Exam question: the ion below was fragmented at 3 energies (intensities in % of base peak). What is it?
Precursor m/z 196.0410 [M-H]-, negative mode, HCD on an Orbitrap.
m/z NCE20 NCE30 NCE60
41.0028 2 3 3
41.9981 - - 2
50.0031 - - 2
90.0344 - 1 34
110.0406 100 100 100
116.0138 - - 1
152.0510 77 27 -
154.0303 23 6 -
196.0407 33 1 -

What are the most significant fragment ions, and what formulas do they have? 154.0303 C7H5FNO2-, 152.0510 C8H7FNO-, 110.0406 C6H5FN-, 90.0344 C6H4N-. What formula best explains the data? C9H8FNO3. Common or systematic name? 2-Acetamido-4-fluorobenzoic acid. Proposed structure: CC(=O)Nc1cc(F)ccc1C(=O)O.
